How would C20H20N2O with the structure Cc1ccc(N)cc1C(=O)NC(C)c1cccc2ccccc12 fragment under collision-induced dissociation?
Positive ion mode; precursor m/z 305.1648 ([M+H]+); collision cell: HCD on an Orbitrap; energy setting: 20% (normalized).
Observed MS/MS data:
108.0805	10	C7H10N+
134.0598	18	C8H8NO+
151.0864	29	C8H11N2O+
155.0853	100	C12H11+
